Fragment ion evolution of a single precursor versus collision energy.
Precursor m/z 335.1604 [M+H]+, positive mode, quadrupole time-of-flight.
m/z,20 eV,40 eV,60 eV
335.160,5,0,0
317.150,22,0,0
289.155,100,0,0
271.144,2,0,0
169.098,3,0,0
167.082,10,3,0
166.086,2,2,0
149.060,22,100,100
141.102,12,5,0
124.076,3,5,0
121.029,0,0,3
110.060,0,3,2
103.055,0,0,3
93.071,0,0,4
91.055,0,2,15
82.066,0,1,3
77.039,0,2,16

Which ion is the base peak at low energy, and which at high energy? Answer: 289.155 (C16H21N2O3+) and 149.060 (C9H9O2+), respectively.
Major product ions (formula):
317.150 C17H21N2O4+; 289.155 C16H21N2O3+; 149.060 C9H9O2+; 141.102 C7H13N2O+; 91.055 C7H7+; 77.039 C6H5+
What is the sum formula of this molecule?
C17H22N2O5
2D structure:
CNC(=O)C1CCC(C(=O)O)N(C(=O)c2occ3c2CCCC3)C1
